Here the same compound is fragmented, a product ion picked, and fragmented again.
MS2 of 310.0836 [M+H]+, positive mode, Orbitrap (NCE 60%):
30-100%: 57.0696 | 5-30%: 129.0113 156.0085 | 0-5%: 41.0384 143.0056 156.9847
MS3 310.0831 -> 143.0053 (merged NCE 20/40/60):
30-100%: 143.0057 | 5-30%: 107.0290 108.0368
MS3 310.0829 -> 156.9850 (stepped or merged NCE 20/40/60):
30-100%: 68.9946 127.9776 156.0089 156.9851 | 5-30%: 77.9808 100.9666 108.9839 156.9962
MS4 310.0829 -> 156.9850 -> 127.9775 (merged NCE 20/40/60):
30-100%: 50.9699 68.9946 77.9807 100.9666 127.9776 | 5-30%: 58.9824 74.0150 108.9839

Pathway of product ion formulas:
C11H15F3N3O2S+ -(C6H14FNOS)-> C5HF2N2O+
FORMULA: C11H14F3N3O2S
SMILES: CC(C)(C)C(=O)NC1(C(F)(F)F)N=C2SCCN2C1=O
